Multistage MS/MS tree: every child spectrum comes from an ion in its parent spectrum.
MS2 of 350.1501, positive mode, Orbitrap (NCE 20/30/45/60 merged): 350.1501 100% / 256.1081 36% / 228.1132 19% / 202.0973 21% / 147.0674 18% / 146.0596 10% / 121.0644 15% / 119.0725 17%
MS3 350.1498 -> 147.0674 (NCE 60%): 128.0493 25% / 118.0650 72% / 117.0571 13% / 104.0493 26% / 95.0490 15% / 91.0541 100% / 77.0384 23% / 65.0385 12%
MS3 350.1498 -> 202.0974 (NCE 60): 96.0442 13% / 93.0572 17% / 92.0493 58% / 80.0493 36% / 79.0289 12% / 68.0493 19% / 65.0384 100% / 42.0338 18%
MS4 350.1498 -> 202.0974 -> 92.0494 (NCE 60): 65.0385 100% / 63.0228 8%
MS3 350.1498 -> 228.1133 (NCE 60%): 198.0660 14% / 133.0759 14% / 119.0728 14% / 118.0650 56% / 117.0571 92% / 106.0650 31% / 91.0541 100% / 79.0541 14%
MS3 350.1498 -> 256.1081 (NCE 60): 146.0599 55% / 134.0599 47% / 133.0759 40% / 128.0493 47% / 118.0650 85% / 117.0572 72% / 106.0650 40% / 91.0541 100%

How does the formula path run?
C20H20N3O3+ -(C11H11N2O2)-> C9H9NO+
C20H20N3O3+ -(C9H8O2)-> C11H12N3O+ -(C5H6N2O)-> C6H6N+
C20H20N3O3+ -(C7H6O2)-> C13H14N3O+
C20H20N3O3+ -(C6H6O)-> C14H14N3O2+
1. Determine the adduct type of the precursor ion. [M+H]+
2. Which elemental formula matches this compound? C20H19N3O3
3. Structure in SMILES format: c1cc(NC(=O)C(C)Oc2ccccc2)ccc1Oc1ccc(C)nn1
